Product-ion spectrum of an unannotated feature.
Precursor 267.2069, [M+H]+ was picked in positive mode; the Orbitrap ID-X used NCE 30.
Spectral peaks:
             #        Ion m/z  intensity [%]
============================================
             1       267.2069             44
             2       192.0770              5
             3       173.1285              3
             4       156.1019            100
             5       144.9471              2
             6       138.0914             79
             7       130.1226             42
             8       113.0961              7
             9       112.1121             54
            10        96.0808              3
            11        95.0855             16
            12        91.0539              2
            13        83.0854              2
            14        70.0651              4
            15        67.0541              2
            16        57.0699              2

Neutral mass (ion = [M+H]+): 267.2069 - 1.0073 = 266.1996 Da.
Accurate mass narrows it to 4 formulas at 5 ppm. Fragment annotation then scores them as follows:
C15H26N2O2 +0.7 ppm, 98%
C8H26N8S -1.8 ppm, 19%
C12H27FN2O3 -3.6 ppm, 14%
C10H27ClN6 +3.9 ppm, 1%
C15H26N2O2 explains m/z 138.0914 as C8H12NO+, a fragment for which C8H26N8S has no subformula.
Top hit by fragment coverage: C15H26N2O2 [+0.7 ppm, RDBE 4]
My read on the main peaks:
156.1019 C8H14NO2+, loss of C7H13N
138.0914 C8H12NO+, loss of C7H15NO
130.1226 C7H16NO+, loss of C8H11NO
113.0961 C7H13O+, loss of C8H14N2O
112.1121 C7H14N+, loss of C8H13NO2
95.0855 C7H11+, loss of C8H16N2O2
70.0651 C4H8N+, loss of C11H19NO2
Our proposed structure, CC1(C)CN(C(=O)NCC2=CCCCC2)CCC1O, matches the formula C15H26N2O2.
